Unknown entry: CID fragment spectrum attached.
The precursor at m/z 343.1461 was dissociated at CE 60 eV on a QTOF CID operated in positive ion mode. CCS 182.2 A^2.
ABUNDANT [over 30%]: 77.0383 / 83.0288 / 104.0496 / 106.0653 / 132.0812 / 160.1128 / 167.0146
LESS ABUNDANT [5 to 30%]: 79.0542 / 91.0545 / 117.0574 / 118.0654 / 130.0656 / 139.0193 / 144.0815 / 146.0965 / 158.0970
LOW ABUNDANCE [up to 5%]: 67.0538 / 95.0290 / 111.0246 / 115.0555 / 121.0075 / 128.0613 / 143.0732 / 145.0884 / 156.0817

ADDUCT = [M+H]+
FORMULA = C19H19FN2O3
SMILES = O=C(O)c1ccc(C(=O)NCC2CCCN2c2ccccc2)c(F)c1
NAME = 3-fluoro-4-({[(2S)-1-phenylpyrrolidin-2-yl]methyl}carbamoyl)benzoic acid
